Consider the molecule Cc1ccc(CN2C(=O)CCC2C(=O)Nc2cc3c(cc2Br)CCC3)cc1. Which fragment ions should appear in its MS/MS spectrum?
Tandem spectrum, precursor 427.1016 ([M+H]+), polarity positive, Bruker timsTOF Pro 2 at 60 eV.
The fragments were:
S [>30%]	105.070
M [5-30%]	224.007; 103.055; 79.055; 77.039
W [<5%]	145.089
Ion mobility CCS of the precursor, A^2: 199.8
